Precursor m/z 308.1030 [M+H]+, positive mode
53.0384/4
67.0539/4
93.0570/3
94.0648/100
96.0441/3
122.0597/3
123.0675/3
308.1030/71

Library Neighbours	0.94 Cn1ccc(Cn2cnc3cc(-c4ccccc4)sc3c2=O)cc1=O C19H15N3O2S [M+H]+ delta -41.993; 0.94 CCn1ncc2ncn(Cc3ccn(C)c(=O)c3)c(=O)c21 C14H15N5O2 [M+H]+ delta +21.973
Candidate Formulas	C17H13N3O3 (+0.1 ppm), C8H15FN7O3P (-0.3 ppm), C9H17N5O5S (+2.2 ppm), C11H19Cl2N5O (-3.1 ppm), C14H14FN3O4 (-3.6 ppm); 21 CHNOPSFCl formulas within 5 ppm
Formula	C17H13N3O3
Fragments	96.0441 C5H6NO+, 94.0648 C6H8N+
Smiles	Cn1ccc(Cn2cnc3c(oc4ccccc43)c2=O)cc1=O
Instrument	Orbitrap ID-X
Collision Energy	merged NCE 20/45/60
